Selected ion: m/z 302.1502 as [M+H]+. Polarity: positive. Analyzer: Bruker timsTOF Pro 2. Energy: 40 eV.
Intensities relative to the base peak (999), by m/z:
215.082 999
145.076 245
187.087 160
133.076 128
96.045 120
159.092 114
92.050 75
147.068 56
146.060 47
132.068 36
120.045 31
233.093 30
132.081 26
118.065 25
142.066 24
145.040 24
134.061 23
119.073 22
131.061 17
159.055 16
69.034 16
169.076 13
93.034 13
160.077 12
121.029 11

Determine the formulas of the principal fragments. 215.082 C12H11N2O2+, 187.087 C11H11N2O+, 145.076 C9H9N2+. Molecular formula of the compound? C16H19N3O3. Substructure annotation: amide, nitrile, benzene ring, morpholine. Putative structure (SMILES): N#CCCCC(=O)Nc1cccc(C(=O)N2CCOCC2)c1. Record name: 4-cyano-N-[3-(morpholine-4-carbonyl)phenyl]butanamide.
